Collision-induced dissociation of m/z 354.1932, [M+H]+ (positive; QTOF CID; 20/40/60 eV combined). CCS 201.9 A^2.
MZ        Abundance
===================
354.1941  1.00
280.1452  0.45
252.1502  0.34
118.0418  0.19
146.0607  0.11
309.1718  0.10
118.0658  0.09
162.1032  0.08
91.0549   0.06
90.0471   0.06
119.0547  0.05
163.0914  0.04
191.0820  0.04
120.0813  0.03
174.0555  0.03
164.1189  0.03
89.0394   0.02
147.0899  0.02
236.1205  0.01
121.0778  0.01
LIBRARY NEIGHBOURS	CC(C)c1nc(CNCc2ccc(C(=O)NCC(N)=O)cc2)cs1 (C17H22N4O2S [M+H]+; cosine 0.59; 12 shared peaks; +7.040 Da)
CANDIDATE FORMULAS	C10H25FN9O2P (+1.8 ppm), C19H23N5O2 (+2.1 ppm), C14H23F4N5O (+5.8 ppm); 34 CHNOPSFCl formulas within 10 ppm
FORMULA	C19H23N5O2
FRAGMENTS	309.1718 C18H21N4O+, 280.1452 C17H18N3O+, 252.1502 C16H18N3+, 162.1032 C9H12N3+, 146.0607 C9H8NO+, 118.0658 C8H8N+, 118.0418 C6H4N3+, 91.0549 C7H7+
DIAGNOSTIC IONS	91.0549 = benzyl/tropylium
SMILES	NC(=O)CNC(=O)c1ccc(CNc2nc(C)nc3c2CCCC3)cc1
NAME	2-[(4-{[(2-methyl-5,6,7,8-tetrahydroquinazolin-4-yl)amino]methyl}phenyl)formamido]acetamide
